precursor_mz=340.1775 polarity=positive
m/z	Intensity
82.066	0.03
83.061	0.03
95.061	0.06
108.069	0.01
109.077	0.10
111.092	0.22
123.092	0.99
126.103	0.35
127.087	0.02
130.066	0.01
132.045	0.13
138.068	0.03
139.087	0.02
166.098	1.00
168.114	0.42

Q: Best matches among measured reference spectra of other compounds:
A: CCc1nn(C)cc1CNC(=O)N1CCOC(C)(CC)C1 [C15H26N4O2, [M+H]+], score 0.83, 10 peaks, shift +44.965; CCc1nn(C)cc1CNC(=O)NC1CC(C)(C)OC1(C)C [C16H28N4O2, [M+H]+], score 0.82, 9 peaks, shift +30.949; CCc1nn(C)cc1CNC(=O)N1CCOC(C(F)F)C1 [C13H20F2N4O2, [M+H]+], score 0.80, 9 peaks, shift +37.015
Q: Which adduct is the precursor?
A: [M+H]+
Q: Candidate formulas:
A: C9H23FN9O2P (+1.7 ppm), C18H21N5O2 (+2.1 ppm), C17H26ClN3O2 (-3.3 ppm); 33 CHNOPSFCl formulas within 10 ppm
Q: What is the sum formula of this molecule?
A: C18H21N5O2
Q: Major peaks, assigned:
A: 168.114 C8H14N3O+; 166.098 C8H12N3O+; 126.103 C6H12N3+; 123.092 C7H11N2+; 111.092 C6H11N2+
Q: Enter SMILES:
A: CCc1nn(C)cc1CNC(=O)N1CC(Oc2ccc(C#N)cc2)C1
Q: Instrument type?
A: Bruker timsTOF Pro 2
Q: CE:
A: 40 eV
Q: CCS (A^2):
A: 172.5
